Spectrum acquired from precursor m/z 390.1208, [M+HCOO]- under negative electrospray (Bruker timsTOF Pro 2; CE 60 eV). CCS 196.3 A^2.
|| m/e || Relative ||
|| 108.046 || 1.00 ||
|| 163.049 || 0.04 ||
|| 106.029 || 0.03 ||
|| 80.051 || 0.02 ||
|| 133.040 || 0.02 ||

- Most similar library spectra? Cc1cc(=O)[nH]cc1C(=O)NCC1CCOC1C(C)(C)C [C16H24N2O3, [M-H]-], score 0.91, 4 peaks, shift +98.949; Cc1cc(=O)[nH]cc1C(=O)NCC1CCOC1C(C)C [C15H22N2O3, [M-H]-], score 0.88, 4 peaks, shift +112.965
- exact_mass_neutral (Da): 345.1244
- Which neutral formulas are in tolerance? C14H16ClN9 (+2.5 ppm), C18H19NO6 (+3.9 ppm), C18H20ClN3O2 (-5.2 ppm), C13H17F2N5O4 (-6.6 ppm); 62 CHNOPSFCl formulas within 10 ppm
- Formula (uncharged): C18H20ClN3O2
- Assign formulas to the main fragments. 108.046 C6H6NO-; 106.029 C6H4NO-
- Putative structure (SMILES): Cc1cc(=O)[nH]cc1C(=O)NCC1CCN(c2ccc(Cl)cc2)C1
